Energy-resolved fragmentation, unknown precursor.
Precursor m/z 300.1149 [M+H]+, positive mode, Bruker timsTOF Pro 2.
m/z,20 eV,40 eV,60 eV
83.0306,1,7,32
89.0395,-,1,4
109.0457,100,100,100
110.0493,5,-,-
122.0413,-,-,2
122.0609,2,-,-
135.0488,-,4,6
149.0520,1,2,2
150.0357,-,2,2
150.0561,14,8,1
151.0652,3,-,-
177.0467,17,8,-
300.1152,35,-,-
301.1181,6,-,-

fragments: 177.0467 C9H6FN2O+; 109.0457 C7H6F+
formula: C16H14FN3O2
smiles: Fc1ccccc1Cc1noc(-c2noc3c2CCCC3)n1
name: 3-{3-[(2-fluorophenyl)methyl]-1,2,4-oxadiazol-5-yl}-4,5,6,7-tetrahydro-1,2-benzoxazole
